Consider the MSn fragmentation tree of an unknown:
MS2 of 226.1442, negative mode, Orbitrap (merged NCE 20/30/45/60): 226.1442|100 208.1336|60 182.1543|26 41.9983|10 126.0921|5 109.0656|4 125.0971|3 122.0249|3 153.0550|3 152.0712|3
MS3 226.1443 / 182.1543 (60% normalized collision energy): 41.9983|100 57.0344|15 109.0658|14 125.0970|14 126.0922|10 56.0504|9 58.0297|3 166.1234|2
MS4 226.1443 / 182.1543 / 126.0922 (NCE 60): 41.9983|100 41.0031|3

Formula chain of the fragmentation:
C12H20NO3-, minus CO2 gives C11H20NO-, minus C4H8 gives C7H12NO-
Q: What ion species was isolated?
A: [M-H]-
Q: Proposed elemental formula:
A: C12H21NO3
Q: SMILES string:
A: CC(C)(C)NC(=O)CC1(C(=O)O)CCCC1
Q: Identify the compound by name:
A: 1-[(tert-butylcarbamoyl)methyl]cyclopentane-1-carboxylic acid
